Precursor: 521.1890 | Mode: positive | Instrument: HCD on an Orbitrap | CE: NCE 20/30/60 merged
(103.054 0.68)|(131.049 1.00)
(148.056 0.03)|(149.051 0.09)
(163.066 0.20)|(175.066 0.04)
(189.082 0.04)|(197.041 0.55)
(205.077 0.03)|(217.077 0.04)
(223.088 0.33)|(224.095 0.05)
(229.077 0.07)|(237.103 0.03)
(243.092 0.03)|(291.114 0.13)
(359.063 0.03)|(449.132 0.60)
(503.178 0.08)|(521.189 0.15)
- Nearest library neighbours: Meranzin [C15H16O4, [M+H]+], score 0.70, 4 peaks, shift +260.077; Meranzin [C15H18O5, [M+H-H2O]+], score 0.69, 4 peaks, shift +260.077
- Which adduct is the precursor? [M+H]+
- From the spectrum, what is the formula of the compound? C26H27F3N2O6
- Peak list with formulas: 449.132 C22H20F3N2O5+, 223.088 C11H12FN2O2+, 197.041 C10H7F2O2+, 131.049 C9H7O+, 103.054 C8H7+
- Functional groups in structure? amide; alcohol; benzene ring; indole; aryl fluoride
- Candidate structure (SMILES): CC(C)(CO)c1cc2cc(NC(=O)C3(c4ccc5c(c4)OC(F)(F)O5)CC3)c(F)cc2n1CC(O)CO
- Identify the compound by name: Tezacaftor
